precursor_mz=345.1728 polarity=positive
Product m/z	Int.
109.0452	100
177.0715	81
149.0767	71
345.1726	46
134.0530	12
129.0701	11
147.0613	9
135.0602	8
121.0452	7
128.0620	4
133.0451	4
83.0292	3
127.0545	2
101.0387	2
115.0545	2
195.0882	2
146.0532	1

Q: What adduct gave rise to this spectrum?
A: [M+H]+
Q: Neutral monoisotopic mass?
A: 344.1649
Q: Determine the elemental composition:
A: C18H21FN4O2
Q: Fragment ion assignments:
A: 177.0715 C11H10FO+, 149.0767 C10H10F+, 147.0613 C10H8F+, 135.0602 C9H8F+, 134.0530 C9H7F+, 129.0701 C10H9+, 121.0452 C8H6F+, 109.0452 C7H6F+
Q: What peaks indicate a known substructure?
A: 109.0452 = fluorobenzyl
Q: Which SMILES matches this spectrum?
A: O=C(N1CCCC(c2nc(=O)[nH][nH]2)C1)C1(Cc2ccccc2F)CC1
Q: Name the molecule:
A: 5-(1-{1-[(2-fluorophenyl)methyl]cyclopropanecarbonyl}piperidin-3-yl)-2,3-dihydro-1H-1,2,4-triazol-3-one
Q: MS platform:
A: Bruker timsTOF Pro 2
Q: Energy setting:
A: 20/40/60 eV combined
Q: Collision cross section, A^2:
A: 172.2
